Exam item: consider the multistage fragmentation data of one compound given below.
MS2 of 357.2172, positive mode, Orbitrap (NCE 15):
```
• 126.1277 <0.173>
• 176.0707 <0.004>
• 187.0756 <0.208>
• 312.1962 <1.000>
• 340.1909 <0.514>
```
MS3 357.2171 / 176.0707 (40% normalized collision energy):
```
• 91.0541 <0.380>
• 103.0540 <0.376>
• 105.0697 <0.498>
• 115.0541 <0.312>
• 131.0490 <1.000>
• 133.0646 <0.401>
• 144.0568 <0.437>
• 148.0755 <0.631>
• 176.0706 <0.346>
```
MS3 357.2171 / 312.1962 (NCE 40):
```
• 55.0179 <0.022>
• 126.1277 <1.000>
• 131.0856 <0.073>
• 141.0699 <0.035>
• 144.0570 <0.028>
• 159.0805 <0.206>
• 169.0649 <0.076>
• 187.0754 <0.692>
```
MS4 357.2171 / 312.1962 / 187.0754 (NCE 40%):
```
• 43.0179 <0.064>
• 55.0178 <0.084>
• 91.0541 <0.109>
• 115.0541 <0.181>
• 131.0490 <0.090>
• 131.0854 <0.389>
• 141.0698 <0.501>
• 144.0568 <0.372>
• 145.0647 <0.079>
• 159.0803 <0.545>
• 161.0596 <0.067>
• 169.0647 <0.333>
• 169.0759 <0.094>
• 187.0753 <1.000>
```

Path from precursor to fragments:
C21H29N2O3+, minus C11H19NO gives C10H10NO2+
C21H29N2O3+, minus CH3NO gives C20H26NO2+, minus C8H15N gives C12H11O2+
Ion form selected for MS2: [M+H]+. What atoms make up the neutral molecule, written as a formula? C21H28N2O3. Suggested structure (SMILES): CC1(C)CCC(NC(=O)C2CC23CCOc2ccccc23)(C(N)=O)CC1.
